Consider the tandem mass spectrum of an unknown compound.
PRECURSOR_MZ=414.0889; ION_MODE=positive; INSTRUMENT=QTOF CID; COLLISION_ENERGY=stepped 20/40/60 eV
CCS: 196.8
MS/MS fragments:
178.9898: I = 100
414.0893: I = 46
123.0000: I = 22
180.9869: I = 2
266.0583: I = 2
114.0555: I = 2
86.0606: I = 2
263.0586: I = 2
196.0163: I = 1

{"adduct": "[M+H]+", "formula": "C17H20ClN3O5S", "groups": "amide; sulfonamide; benzene ring; piperazine; morpholine; furan; aryl chloride", "smiles": "O=C(c1cc2cc(Cl)ccc2o1)N1CCN(S(=O)(=O)N2CCOCC2)CC1"}
